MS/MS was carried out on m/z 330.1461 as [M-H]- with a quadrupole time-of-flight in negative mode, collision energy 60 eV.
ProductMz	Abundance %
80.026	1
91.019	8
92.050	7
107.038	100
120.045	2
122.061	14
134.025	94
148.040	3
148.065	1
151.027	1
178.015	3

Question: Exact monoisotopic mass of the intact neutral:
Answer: 331.1532
Question: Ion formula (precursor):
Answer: C17H20N3O4-
Question: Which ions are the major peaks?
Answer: 134.025 C7H4NO2-; 122.061 C7H8NO-; 107.038 C6H5NO-
Question: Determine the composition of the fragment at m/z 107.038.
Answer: C6H5NO-
Question: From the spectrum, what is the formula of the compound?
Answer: C17H21N3O4
Question: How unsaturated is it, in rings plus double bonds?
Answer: 9
Question: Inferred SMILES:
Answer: COc1cc(NC(=O)CCc2c(C)nn(C)c2C)ccc1C(=O)O
